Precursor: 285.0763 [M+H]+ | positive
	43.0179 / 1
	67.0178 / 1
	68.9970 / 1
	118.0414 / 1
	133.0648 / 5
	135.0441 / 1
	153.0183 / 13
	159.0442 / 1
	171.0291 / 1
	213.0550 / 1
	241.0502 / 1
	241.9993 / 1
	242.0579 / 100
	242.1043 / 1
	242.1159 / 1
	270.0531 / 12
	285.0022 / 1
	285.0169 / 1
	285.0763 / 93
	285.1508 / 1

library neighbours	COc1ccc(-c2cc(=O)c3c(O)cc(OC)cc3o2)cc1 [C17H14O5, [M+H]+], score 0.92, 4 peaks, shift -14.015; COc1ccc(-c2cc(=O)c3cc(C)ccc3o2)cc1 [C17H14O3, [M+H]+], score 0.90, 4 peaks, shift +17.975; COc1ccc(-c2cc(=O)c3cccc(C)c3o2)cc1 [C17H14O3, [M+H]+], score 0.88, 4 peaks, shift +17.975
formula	C16H12O5
fragments	270.0531 C15H10O5+; 242.0579 C14H10O4+; 153.0183 C7H5O4+
neutral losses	CH3 (a methyl radical) to 270.0531
diagnostic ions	153.0183 = flavonoid A-ring RDA ion (1,3A+)
class	Flavonoids / O-methylated flavonoids
np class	Shikimates and Phenylpropanoids / Flavonoids / Flavones
name	acacetin
smiles	COc1ccc(-c2cc(=O)c3c(O)cc(O)cc3o2)cc1
reported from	Ginkgo biloba, Carthamus tinctorius and others
instrument	Orbitrap ID-X
collision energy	NCE 20/60 merged
